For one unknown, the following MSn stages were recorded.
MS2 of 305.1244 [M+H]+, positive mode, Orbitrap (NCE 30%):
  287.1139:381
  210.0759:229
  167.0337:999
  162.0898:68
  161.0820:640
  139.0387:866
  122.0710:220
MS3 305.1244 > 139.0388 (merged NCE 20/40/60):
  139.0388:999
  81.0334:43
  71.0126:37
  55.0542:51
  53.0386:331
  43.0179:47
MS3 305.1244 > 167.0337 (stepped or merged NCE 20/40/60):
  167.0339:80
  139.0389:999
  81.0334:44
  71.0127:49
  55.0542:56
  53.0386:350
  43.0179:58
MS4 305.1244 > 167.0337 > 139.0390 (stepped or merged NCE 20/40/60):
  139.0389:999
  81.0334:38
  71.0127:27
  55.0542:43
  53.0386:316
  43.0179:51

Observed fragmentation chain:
C14H17N4O4+ -(C7H10N4O)-> C7H7O3+
C14H17N4O4+ -(C6H10N4)-> C8H7O4+ -(CO)-> C7H7O3+
formula: C14H16N4O4
smiles: Cc1cc(=O)c(OCC(=O)NCCNc2ncccn2)co1
